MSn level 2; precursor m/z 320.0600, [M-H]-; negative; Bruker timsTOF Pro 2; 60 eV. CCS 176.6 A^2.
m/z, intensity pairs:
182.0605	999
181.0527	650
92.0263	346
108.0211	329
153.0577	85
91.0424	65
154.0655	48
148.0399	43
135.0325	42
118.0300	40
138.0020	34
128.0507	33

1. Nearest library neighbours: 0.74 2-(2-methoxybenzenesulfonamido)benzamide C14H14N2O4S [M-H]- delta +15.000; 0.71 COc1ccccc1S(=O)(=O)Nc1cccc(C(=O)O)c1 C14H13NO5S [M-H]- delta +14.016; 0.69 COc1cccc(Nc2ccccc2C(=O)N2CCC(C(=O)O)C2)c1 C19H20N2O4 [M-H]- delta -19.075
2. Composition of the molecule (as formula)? C15H15NO5S
3. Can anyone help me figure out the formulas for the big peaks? 148.0399 C8H6NO2-, 135.0325 C7H5NO2-, 118.0300 C7H4NO-, 92.0263 C6H4O-, 91.0424 C6H5N-
4. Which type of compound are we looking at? Benzenoids / Benzene and substituted derivatives
5. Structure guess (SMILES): COC(=O)c1ccc(NS(=O)(=O)c2ccc(OC)cc2)cc1
